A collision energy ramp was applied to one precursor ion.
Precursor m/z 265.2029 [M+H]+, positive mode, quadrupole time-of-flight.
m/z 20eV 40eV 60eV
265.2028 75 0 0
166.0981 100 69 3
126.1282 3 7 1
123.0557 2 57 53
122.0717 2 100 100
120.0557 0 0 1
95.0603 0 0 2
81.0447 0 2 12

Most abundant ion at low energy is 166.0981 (C8H12N3O+); at high energy it is 122.0717 (C6H8N3+).
1. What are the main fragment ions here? 166.0981 C8H12N3O+; 123.0557 C6H7N2O+; 122.0717 C6H8N3+; 81.0447 C4H5N2+
2. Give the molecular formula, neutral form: C14H24N4O
3. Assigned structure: Cc1cc(C(=O)NCCN2CCCC(C)C2)nn1C
